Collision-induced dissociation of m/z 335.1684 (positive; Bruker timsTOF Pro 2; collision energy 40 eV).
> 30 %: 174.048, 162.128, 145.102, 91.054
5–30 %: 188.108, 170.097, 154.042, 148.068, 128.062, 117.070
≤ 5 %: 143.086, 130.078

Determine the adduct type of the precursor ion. [M+H]+. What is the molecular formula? C17H20F2N4O. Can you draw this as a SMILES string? O=C(Nc1ccn(CC(F)F)n1)N1CCCC1Cc1ccccc1. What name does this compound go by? 2-benzyl-N-[1-(2,2-difluoroethyl)-1H-pyrazol-3-yl]pyrrolidine-1-carboxamide.
